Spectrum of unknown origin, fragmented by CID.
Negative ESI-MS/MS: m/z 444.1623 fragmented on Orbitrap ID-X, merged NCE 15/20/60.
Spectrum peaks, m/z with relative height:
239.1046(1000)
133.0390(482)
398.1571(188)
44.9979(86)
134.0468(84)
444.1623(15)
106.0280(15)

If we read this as [M+HCOO]-, the neutral should be 444.1623 - 44.9982 = 399.1641 Da.
There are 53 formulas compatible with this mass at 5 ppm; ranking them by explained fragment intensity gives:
C19H22FN7S -0.1 ppm, 100%
C13H21F4N7O3 -0.3 ppm, 100%
C16H20F3N7O2 +2.6 ppm, 100%
C18H21N7O4 -3.5 ppm, 100%
Fragment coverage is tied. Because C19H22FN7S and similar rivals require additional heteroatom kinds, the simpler C18H21N7O4 is chosen (-3.5 ppm; RDBE 12).
Peak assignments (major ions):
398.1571 C18H20N7O4-, loss of formic acid from the adduct (CH2O2)
239.1046 C12H11N6-, loss of C7H11NO6
134.0468 C5H4N5-, loss of C14H18N2O6; deprotonated adenine
133.0390 C5H3N5-, loss of C14H19N2O6
Compound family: Nucleosides, nucleotides, and analogues > Purine nucleosides
The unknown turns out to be Ab-meca; its formula is C18H21N7O4 and its SMILES is c1nc2c(NCc3ccc(N)cc3)ncnc2n1C1OC(C(=O)NC)C(O)C1O.
